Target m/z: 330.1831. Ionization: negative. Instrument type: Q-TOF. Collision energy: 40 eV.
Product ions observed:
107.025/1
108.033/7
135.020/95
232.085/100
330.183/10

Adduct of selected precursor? [M-H]-. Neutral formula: C18H25N3O3. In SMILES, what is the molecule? CN1CCC(Oc2ccc(NC(=O)C3CC4CCC3O4)cn2)CC1.
